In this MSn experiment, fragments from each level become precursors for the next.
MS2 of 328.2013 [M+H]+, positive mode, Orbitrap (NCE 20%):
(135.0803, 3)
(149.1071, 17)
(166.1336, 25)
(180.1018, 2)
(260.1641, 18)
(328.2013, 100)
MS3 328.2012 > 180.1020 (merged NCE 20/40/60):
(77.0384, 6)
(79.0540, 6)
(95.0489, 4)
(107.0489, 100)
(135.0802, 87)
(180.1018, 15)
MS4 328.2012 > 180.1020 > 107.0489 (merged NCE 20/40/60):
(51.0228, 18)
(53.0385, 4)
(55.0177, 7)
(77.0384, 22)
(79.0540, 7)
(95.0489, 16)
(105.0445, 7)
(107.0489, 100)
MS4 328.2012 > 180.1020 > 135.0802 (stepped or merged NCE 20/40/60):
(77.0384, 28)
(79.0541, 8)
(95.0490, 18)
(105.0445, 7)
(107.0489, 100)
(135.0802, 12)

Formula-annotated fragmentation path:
C19H26N3O2+ -(C9H12N2)-> C10H14NO2+ -(C3H7NO)-> C7H7O+
C19H26N3O2+ -(C9H12N2)-> C10H14NO2+ -(CH3NO)-> C9H11O+
{"formula": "C19H25N3O2", "smiles": "CCOc1ccc(CC(=O)NC2CCC(n3cccn3)CC2)cc1"}
